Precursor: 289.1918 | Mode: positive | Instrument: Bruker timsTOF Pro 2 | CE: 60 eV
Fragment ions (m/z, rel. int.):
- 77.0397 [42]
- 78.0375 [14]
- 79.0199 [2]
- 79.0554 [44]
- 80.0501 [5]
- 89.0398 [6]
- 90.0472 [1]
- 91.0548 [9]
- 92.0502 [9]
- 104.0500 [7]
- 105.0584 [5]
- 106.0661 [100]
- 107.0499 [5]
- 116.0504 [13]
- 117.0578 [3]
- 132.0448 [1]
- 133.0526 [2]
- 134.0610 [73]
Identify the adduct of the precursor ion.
[M+H]+
What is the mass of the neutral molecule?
288.1838
Can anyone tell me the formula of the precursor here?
C17H25N2O2+
Note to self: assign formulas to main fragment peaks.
134.0610 C8H8NO+; 116.0504 C8H6N+; 106.0661 C7H8N+; 104.0500 C7H6N+; 92.0502 C6H6N+; 91.0548 C7H7+; 79.0554 C6H7+; 77.0397 C6H5+
Propose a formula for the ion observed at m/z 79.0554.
C6H7+
Neutral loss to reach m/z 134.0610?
C9H17NO
Characteristic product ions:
91.0548 = benzyl/tropylium; 77.0397 = phenyl
Write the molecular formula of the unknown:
C17H24N2O2
Rings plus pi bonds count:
7
Substructure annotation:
amide; tertiary amine; benzene ring
Propose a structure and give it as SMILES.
NC(=O)c1cccc(CN2CCOCC(C3CCC3)C2)c1
